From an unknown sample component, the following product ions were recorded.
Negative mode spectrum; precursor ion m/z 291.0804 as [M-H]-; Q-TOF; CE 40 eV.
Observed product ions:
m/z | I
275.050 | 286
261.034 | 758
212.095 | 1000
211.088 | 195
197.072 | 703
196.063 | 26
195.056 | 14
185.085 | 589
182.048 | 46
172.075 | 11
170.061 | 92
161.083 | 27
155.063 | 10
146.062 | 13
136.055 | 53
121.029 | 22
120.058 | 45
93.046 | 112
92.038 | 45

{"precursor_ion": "C14H15N2O3S-", "formula": "C14H16N2O3S", "rdbe": "8", "smiles": "CCc1cc(S(=O)(=O)Nc2ccncc2)ccc1OC"}
